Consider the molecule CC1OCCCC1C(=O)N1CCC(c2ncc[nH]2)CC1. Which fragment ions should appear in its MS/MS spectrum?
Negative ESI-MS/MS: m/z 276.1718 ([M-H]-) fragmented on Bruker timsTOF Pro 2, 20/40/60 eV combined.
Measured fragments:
(93.046 23) <C5H5N2->
(106.054 97) <C6H6N2->
(121.078 268) <C7H9N2->
(133.076 31) <C8H9N2->
(148.087 58) <C8H10N3->
(150.104 999) <C8H12N3->
(276.172 885) <C15H22N3O2->
Collision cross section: 171.8
